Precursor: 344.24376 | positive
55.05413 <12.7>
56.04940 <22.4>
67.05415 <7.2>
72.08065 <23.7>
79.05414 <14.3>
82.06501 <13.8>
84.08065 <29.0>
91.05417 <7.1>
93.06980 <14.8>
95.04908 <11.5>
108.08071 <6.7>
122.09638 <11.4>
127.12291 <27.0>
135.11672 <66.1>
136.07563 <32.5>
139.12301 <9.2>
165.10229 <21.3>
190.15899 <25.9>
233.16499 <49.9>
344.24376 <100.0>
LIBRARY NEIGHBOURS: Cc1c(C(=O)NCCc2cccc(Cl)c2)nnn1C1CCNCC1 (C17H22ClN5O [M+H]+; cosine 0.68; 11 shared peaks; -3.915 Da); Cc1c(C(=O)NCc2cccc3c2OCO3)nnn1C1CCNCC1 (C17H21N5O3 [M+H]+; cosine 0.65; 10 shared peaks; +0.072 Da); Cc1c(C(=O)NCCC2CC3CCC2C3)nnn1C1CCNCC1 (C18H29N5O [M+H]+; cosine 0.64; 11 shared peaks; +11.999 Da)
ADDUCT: [M+H]+
FORMULA: C19H29N5O
PRECURSOR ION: C19H30N5O+
SMILES: C1C2CC3CC(C2)CC1(NC(=O)c1nnn(C2CCNCC2)c1C)C3
INSTRUMENT: Orbitrap ID-X, MSn scans merged into one pseudo-MS2
COLLISION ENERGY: stepped or merged NCE 20/30/40/60
